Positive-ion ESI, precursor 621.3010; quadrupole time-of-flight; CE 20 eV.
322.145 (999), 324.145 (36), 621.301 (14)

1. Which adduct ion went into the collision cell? [2M+Na]+
2. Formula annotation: C15H25NO3S
3. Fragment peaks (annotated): 322.145 C15H25NNaO3S+
